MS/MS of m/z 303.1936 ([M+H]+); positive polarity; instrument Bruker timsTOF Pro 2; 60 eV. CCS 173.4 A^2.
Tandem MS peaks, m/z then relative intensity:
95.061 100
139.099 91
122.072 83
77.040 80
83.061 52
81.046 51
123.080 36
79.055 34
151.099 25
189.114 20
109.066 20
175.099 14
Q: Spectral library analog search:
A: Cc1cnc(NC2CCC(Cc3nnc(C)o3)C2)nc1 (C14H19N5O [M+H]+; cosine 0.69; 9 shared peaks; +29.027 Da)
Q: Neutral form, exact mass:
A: 302.1855
Q: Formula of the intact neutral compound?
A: C15H22N6O
Q: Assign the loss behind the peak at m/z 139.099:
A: C9H12N2O
Q: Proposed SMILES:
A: CNc1nc(C)cc(NC2CC(Cn3cccn3)CC2O)n1
